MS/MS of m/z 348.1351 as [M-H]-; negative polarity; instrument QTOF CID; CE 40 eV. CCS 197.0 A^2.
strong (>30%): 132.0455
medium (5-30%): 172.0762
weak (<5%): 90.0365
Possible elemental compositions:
C20H19N3O3 (-0.8 ppm), C13H25ClN5O2P (-3.0 ppm), C13H16FN9O2 (+3.7 ppm), C10H20ClF4N7 (+5.4 ppm), C18H18F3N3O (+6.2 ppm); 64 CHNOPSFCl formulas within 10 ppm
Predicted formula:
C20H19N3O3
Proposed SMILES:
Cc1ccc2oc(C(=O)NC(C)c3ccc4c(c3)CCC(=O)N4)cc2n1
